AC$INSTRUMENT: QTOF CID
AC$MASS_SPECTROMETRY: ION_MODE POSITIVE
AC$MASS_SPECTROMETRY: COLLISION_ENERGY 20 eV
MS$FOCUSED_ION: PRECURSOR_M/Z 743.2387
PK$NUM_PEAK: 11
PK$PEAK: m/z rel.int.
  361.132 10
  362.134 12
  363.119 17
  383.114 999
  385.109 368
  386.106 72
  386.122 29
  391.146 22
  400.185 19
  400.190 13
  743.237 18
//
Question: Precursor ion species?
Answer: [2M+Na]+
Question: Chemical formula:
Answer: C19H21ClN2O3
